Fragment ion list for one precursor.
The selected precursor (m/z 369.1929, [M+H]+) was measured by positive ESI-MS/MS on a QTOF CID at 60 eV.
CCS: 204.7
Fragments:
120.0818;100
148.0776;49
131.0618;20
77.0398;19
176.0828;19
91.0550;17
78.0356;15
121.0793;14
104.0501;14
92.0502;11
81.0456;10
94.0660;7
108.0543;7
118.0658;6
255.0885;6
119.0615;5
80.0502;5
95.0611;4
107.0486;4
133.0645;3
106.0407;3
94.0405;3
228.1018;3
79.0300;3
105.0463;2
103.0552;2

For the [M+H]+ case the neutral comes to 369.1929 - 1.0073 = 368.1856 Da.
A 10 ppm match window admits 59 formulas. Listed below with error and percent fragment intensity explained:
C17H25FN4O4 -1.0 ppm, 98%
C20H24N4O3 +2.1 ppm, 96%
C15H25ClN8O +4.4 ppm, 97%
Candidate C20H24N4O3 preferred (+2.1 ppm, RDBE 11); candidates such as C17H25FN4O4 achieve the same coverage only with more heteroatom kinds.
Interpretation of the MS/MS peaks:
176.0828 C9H10N3O+, loss of C11H15NO2
148.0776 C9H10NO+, loss of C11H15N3O2
131.0618 C8H7N2+, loss of C12H18N2O3
120.0818 C8H10N+, loss of C12H15N3O3
77.0398 C6H5+, loss of C14H20N4O3; phenyl
Assign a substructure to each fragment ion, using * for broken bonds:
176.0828 *C(=O)c1ccc(N2CCCC2)nn1
77.0398 *c1cccc(*)c1
Conclusion: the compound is O=C(Nc1cccc(OCC2CCCO2)c1)c1ccc(N2CCCC2)nn1, formula C20H24N4O3.
